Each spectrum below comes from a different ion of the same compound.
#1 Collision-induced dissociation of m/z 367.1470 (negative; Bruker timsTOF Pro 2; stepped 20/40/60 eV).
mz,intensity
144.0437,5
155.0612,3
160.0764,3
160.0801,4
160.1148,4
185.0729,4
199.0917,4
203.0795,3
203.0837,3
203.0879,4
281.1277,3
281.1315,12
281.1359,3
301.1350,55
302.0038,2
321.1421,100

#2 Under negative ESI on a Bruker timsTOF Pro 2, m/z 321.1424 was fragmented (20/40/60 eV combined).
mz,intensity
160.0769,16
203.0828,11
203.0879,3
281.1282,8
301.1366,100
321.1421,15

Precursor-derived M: 322.1488 from 367.1470 as [M+HCOO]-, 322.1497 from 321.1424 as [M-H]-.
Molecular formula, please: C17H20F2N2O2. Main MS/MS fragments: from the [M-H]- precursor, 301.1366 C17H18FN2O2-, 281.1282 C17H17N2O2-, 203.0879 C13H12FO-, 203.0828 C11H11N2O2-, 160.0769 C10H10NO-. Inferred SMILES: C(=O)(NCC1CCCC1(F)F)c1ccc2c(c1)CCC(=O)N2C.
